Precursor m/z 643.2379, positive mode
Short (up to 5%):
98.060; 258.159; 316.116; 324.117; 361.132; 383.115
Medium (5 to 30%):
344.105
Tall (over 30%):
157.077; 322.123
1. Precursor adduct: [2M+H]+
2. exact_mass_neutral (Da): 321.1147
3. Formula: C15H19N3O3S
4. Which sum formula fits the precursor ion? C30H39N6O6S2+
5. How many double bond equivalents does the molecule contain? 8
6. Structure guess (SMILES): N(C)(C)C(=O)C(C)S(=O)(=O)Cc1ccc(-n2cccn2)cc1
7. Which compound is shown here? N,N-dimethyl-2-{[4-(1H-pyrazol-1-yl)phenyl]methanesulfonyl}propanamide
8. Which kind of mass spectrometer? Bruker timsTOF Pro 2
9. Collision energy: stepped 20/40/60 eV
10. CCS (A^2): 243.8
